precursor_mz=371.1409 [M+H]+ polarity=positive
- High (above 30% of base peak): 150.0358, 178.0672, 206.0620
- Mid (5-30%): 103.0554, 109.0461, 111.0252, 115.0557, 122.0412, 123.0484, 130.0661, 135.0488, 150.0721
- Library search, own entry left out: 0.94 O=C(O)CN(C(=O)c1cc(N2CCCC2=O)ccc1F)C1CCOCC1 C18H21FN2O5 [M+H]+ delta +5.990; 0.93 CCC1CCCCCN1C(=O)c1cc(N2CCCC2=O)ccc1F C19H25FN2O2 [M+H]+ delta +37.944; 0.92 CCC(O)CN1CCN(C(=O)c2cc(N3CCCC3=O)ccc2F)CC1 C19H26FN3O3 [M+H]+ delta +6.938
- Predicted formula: C20H19FN2O4
- Major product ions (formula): 206.0620 C11H9FNO2+, 178.0672 C10H9FNO+, 150.0721 C9H9FN+, 150.0358 C8H5FNO+, 135.0488 C8H6FN+, 123.0484 C7H6FN+, 122.0412 C7H5FN+, 109.0461 C7H6F+
- Identify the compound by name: 2-{[2-fluoro-5-(2-oxopyrrolidin-1-yl)phenyl]formamido}-3-phenylpropanoic acid
- Structure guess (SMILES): c1cc(F)c(C(=O)NC(Cc2ccccc2)C(=O)O)cc1N1CCCC1=O
- Instrument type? Bruker timsTOF Pro 2
- Which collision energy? 60 eV
- CCS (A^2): 184.5
